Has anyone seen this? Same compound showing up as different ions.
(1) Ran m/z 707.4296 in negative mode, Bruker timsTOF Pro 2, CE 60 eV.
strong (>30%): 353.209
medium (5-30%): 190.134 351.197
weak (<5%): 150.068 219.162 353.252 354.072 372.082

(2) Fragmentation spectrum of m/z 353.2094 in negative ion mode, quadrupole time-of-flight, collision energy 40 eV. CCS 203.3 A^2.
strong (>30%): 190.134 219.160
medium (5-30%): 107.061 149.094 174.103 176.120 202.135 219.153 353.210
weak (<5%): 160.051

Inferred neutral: 354.2184 from 707.4296 as [2M-H]-; 354.2167 from 353.2094 as [M-H]-
{"formula": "C19H26N6O", "fragments": "from the [2M-H]- precursor, 353.209 C19H25N6O-; 219.162 C12H19N4-; 190.134 C11H16N3-; 150.068 C7H8N3O-", "smiles": "Cc1ncc(C(=O)N2CC(c3nc(C(C)C)n[nH]3)C(C3CC3)C2)c(C)n1"}
